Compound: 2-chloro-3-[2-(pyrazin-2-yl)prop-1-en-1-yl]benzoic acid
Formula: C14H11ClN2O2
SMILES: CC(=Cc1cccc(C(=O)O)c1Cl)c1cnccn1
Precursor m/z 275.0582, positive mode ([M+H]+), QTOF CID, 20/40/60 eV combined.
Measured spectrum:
166.0647	108
167.0718	143
192.0686	159
193.0762	192
194.0821	125
220.0635	168
221.0713	999
239.0819	349
257.0480	445
275.0586	508
